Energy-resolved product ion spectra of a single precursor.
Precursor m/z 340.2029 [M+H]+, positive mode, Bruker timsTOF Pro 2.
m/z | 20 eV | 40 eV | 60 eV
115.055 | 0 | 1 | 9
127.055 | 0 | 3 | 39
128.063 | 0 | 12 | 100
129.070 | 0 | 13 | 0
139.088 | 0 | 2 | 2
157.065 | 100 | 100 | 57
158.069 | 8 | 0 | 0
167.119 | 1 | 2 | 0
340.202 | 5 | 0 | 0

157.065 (C11H9O+) rules the low-energy spectrum, and 128.063 (C10H8+) rules the high-energy one.
Can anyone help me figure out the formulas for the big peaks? 157.065 C11H9O+, 129.070 C10H9+, 128.063 C10H8+, 127.055 C10H7+
What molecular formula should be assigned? C20H25N3O2
Connectivity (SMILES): O=C(NC(c1ccccc1)c1ccco1)N1CCC(N2CCCC2)C1
